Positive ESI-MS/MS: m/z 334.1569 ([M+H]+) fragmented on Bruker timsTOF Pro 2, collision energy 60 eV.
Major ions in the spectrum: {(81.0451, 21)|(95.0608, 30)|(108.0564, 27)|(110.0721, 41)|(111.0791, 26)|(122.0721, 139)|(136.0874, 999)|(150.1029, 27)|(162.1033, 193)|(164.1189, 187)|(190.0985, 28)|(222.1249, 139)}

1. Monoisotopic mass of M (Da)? 333.1489
2. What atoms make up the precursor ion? C17H21FN3O3+
3. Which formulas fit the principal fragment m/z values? 136.0874 C7H10N3+
4. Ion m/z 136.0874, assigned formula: C7H10N3+
5. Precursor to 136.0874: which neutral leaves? C10H11FO3
6. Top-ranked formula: C17H20FN3O3
7. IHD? 9
8. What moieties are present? ester; methoxy; benzene ring; aryl fluoride
9. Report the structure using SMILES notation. COC(=O)C1CCc2nnc(C(C)Oc3ccc(F)cc3)n2CC1
10. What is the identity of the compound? methyl 3-[1-(4-fluorophenoxy)ethyl]-5H,6H,7H,8H,9H-[1,2,4]triazolo[4,3-a]azepine-7-carboxylate
